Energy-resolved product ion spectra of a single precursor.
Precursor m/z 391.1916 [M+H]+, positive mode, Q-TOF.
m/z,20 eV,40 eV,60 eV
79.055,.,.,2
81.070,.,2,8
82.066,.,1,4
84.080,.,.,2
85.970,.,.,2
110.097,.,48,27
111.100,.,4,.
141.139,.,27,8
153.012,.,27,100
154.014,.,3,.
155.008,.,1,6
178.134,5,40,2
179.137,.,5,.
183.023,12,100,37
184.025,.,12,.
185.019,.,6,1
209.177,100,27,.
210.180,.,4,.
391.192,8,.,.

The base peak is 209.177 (C11H21N4+) when the collision energy is low and 153.012 (C6H5N2OS+) when it is high.
{"fragments": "209.177 C11H21N4+, 178.134 C10H16N3+, 153.012 C6H5N2OS+, 141.139 C8H17N2+, 110.097 C7H12N+", "formula": "C18H26N6O2S", "smiles": "CN(C(=O)Nc1nc2c(s1)COCC2)C1CCN(CCn2cccn2)CC1"}
